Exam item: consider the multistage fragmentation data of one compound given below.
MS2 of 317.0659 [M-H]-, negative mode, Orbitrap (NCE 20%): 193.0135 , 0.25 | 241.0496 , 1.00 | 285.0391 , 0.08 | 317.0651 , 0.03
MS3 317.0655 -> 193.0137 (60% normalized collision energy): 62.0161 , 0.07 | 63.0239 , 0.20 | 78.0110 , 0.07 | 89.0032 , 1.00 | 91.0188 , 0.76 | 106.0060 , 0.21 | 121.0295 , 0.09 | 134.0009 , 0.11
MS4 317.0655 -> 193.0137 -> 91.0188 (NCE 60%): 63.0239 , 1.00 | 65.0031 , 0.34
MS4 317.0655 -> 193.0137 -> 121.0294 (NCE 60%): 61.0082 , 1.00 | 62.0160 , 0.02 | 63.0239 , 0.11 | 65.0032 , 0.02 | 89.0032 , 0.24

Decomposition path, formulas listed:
C16H13O7- -(C7H8O2)-> C9H5O5- -(C3H2O4)-> C6H3O-
C16H13O7- -(C7H8O2)-> C9H5O5- -(C2O3)-> C7H5O2-
Q: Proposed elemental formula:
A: C16H14O7
Q: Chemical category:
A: Benzophenones
Q: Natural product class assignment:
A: Polyketides; Aromatic polyketides
Q: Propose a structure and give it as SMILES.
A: COC(=O)c1cc(O)cc(O)c1C(=O)c1c(O)cc(C)cc1O
Q: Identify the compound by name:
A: methyl 2-(2,6-dihydroxy-4-methylbenzoyl)-3,5-dihydroxybenzoate
Q: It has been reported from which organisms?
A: Aspergillus wentii
